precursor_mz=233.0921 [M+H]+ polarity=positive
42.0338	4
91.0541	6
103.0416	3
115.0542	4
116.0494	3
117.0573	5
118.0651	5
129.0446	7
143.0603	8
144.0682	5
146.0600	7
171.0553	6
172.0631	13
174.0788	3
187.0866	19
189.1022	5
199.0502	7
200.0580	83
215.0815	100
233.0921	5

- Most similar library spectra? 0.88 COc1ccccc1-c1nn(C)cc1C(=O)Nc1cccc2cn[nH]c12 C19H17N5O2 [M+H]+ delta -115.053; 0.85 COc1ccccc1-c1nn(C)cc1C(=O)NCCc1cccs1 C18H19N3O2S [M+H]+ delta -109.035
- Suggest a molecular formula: C12H12N2O3
- Best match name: 3-(2-methoxyphenyl)-1-methyl-1H-pyrazole-4-carboxylic acid
- Proposed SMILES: C(=O)(O)c1cn(C)nc1-c1ccccc1OC
- Instrument: Orbitrap ID-X, MSn scans merged into one pseudo-MS2
- CE: merged NCE 15/20/40/60
